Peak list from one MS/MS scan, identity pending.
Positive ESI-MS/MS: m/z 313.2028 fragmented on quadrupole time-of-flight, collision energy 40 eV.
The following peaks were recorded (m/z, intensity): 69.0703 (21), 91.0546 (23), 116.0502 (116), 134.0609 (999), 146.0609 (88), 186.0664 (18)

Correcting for [M+H]+, the parent compound comes out at 313.2028 - 1.0073 = 312.1955 Da.
Within 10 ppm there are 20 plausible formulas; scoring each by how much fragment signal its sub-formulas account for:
C10H26ClFN8 +0.7 ppm, 89%
C18H24N4O +1.6 ppm, 100%
C15H25FN4O2 -2.0 ppm, 99%
Equal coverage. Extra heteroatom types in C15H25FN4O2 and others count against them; C18H24N4O stands (+1.6 ppm, RDBE 9).
Fragment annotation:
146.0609 C9H8NO+, loss of C9H17N3
134.0609 C8H8NO+, loss of C10H17N3
116.0502 C8H6N+, loss of C10H19N3O
Fragment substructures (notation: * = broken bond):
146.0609 *CNC(=O)c1ccccc1C*
The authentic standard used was N-{[1-(2-methylpropyl)cyclopropyl]methyl}-2-[(1H-1,2,4-triazol-1-yl)methyl]benzamide, C18H24N4O, SMILES C1CC1(CNC(=O)c1ccccc1Cn1cncn1)CC(C)C.
